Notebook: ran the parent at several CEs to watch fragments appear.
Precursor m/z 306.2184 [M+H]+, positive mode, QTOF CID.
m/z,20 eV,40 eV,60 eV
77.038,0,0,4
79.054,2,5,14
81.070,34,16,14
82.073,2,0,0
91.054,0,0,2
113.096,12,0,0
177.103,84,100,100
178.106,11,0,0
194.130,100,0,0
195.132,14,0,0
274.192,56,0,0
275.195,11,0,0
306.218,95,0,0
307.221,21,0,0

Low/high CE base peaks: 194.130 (C10H16N3O+) / 177.103 (C10H13N2O+).
Q: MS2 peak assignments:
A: 274.192 C16H24N3O+; 194.130 C10H16N3O+; 177.103 C10H13N2O+; 113.096 C7H13O+; 81.070 C6H9+; 79.054 C6H7+
Q: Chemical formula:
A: C17H27N3O2
Q: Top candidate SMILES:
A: COC1CCC(NC(=O)c2cc(C3CCCCC3)n[nH]2)CC1
